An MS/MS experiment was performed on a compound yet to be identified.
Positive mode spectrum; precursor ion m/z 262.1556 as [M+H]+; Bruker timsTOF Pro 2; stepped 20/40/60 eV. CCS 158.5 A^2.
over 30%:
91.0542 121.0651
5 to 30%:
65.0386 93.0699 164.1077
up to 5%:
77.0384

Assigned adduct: [M+H]+. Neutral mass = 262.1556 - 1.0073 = 261.1483 Da.
formula_candidates=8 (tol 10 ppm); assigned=C14H19N3O2; error=+2.3 ppm; rdbe=7
Fragment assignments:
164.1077 C10H14NO+, loss of C4H6N2O
121.0651 C8H9O+, loss of C6H11N3O
93.0699 C7H9+, loss of C7H11N3O2
91.0542 C7H7+, loss of C7H13N3O2; benzyl/tropylium
65.0386 C5H5+, loss of C9H15N3O2
The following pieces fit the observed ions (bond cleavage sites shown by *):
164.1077 *CN(C)Cc1ccccc1OC
121.0651 *Cc1ccccc1OC
93.0699 *Cc1ccccc1*
91.0542 *Cc1ccccc1*
Best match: CCc1noc(CN(C)Cc2ccccc2OC)n1 [C14H19N3O2]
